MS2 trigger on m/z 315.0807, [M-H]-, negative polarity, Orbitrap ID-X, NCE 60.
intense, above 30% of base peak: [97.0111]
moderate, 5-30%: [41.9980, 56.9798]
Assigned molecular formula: C16H16N2O3S. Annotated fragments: 97.0111 C5H5S-; 41.9980 CNO-. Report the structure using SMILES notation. C(=O)(NCc1ccc(-c2c(C)noc2C)o1)c1cc(C)cs1.
